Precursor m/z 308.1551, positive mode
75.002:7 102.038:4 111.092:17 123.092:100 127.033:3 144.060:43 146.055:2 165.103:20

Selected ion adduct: [M+H]+. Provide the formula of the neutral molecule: C14H21N5OS. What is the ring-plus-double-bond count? 7. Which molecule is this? N-[5-(propan-2-yl)-1,3,4-thiadiazol-2-yl]-3-(1,3,5-trimethyl-1H-pyrazol-4-yl)propanamide. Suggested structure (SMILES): Cn1nc(C)c(CCC(=O)Nc2nnc(C(C)C)s2)c1C. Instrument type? Bruker timsTOF Pro 2. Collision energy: 40 eV. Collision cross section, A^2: 178.4.
